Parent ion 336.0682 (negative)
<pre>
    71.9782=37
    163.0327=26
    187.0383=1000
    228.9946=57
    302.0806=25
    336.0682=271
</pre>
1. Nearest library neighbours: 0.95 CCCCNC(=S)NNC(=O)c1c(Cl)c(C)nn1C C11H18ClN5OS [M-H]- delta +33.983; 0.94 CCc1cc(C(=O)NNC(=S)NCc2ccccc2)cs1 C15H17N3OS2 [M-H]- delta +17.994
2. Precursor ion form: [M-H]-
3. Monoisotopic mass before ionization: 337.0764
4. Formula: C14H16ClN5OS
5. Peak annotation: 228.9946 C7H6ClN4OS-; 187.0383 C6H8ClN4O-; 71.9782 CN2S-
6. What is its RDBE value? 9
7. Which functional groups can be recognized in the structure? amide; benzene ring; pyrazole; aryl chloride
8. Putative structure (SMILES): Cc1nn(C)c(C(=O)NNC(=S)NCc2ccccc2)c1Cl
9. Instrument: Orbitrap ID-X
10. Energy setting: NCE 20%
